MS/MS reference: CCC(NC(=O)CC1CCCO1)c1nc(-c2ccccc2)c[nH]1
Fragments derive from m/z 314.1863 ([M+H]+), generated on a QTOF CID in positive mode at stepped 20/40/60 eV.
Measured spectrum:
#Mass	height
185.108	100
314.187	28
118.066	28
91.054	19
117.058	6
144.070	6
130.087	5
145.076	5
71.049	3
113.060	3
157.077	2
CCS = 178.9
